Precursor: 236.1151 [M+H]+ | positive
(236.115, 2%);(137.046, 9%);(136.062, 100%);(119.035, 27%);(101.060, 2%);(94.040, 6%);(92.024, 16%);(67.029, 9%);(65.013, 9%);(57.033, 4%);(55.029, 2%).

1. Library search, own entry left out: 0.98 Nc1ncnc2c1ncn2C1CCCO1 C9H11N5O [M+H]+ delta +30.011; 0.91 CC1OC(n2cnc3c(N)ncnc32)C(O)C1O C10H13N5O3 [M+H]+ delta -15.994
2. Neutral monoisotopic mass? 235.1069
3. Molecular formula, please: C10H13N5O2
4. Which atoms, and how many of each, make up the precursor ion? C10H14N5O2+
5. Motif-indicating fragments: 136.062 = protonated adenine
6. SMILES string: CC1OC(n2cnc3c(N)ncnc32)CC1O
7. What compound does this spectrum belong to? 2',5'-Dideoxyadenosine
8. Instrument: Orbitrap ID-X, MSn scans merged into one pseudo-MS2
9. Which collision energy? NCE 15/20/40/60 merged
